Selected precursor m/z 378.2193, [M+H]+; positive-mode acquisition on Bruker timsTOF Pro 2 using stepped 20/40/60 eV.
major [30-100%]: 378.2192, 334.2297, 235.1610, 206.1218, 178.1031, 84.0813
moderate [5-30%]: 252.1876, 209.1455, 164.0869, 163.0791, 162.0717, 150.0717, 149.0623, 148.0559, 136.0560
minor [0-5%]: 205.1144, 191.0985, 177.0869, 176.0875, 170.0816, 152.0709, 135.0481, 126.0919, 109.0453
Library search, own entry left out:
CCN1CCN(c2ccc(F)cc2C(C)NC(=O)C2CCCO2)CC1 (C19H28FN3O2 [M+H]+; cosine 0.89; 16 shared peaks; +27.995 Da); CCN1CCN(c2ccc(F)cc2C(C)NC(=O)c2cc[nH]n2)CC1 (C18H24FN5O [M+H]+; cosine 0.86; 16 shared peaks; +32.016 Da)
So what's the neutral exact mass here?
377.2115
What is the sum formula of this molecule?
C20H28FN3O3
Can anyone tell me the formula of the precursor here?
C20H29FN3O3+
Annotated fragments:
334.2297 C19H29FN3O+; 235.1610 C14H20FN2+; 206.1218 C12H15FN2+; 178.1031 C11H13FN+; 84.0813 C5H10N+
Give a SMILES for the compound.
CCN1CCN(c2ccc(F)cc2C(C)NC(=O)C2(C(=O)O)CCC2)CC1
